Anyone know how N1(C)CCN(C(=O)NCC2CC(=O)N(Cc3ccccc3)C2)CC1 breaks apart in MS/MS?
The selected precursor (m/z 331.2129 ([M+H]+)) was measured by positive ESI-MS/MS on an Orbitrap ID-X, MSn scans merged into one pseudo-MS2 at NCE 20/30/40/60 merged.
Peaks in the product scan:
m/z=42.0338, intensity=46
m/z=43.0416, intensity=28
m/z=44.0494, intensity=171
m/z=56.0494, intensity=50
m/z=58.0650, intensity=510
m/z=70.0650, intensity=37
m/z=99.0915, intensity=55
m/z=101.1071, intensity=999
m/z=331.2130, intensity=76
